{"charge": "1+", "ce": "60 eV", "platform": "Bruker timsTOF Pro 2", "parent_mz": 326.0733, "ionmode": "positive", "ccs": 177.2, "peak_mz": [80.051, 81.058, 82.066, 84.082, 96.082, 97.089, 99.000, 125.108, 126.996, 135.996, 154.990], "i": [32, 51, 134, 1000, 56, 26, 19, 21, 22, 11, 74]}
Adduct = [M+H]+
Formula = C14H16ClN3O2S
Name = 2-chloro-4-{octahydropyrrolo[1,2-a]pyrazine-2-sulfonyl}benzonitrile
Smiles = N#Cc1ccc(S(=O)(=O)N2CCN3CCCC3C2)cc1Cl
